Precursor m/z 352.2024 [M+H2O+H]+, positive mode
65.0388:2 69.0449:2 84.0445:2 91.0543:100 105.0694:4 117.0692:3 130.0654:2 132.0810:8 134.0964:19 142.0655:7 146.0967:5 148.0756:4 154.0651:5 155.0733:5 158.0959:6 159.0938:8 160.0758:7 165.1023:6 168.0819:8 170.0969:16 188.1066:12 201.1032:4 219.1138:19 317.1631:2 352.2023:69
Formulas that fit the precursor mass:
C18H24FN3O2 (-2.1 ppm), C19H28NO2P (-3.6 ppm), C16H23F4N3 (+5.2 ppm); 27 CHNOPSFCl formulas within 10 ppm
What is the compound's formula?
C18H24FN3O2
What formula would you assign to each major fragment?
170.0969 C12H12N+, 165.1023 C9H13N2O+, 160.0758 C10H10NO+, 158.0959 C11H12N+, 142.0655 C10H8N+, 134.0964 C9H12N+, 132.0810 C9H10N+, 91.0543 C7H7+
What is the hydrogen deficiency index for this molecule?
8
Assigned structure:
c1(CN2CCCC(NC(=O)C3CCCC(=O)N3)C2)ccc(F)cc1
Which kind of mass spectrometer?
Bruker timsTOF Pro 2
Which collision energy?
stepped 20/40/60 eV
CCS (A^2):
187.6
